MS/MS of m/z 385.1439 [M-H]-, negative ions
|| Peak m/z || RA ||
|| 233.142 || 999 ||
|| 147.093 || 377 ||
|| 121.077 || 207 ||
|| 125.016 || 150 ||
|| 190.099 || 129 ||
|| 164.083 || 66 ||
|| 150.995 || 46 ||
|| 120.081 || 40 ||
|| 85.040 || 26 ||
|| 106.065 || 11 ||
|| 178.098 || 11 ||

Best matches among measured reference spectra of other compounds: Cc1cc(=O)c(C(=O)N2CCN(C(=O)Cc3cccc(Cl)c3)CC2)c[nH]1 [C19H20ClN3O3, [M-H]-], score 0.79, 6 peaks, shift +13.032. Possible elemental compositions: C20H23ClN4O2 (+0.6 ppm), C15H28FO8P (+1.5 ppm), C13H28ClFN6S2 (+5.8 ppm); 113 CHNOPSFCl formulas within 10 ppm. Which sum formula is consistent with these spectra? C20H23ClN4O2. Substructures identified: amide; benzene ring; piperazine; pyrazole; aryl chloride. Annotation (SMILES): c1(CC(=O)N2CCN(C(=O)c3[nH]nc4c3CCCC4)CC2)ccc(Cl)cc1. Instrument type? Bruker timsTOF Pro 2. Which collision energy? 40 eV. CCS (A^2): 202.4.
